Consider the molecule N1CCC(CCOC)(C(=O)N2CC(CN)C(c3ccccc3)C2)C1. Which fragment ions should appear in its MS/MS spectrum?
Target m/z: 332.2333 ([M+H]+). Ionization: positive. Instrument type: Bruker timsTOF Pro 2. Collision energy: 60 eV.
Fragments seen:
above 30% of base peak: 96.082 | 5-30%: 77.040, 80.050, 81.059, 91.056, 94.066, 116.063, 129.071, 131.087, 160.113 | below 5%: 68.051, 83.076, 97.104, 98.097, 119.074, 124.077, 126.093, 128.061, 143.087, 228.139
CCS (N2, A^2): 183.9
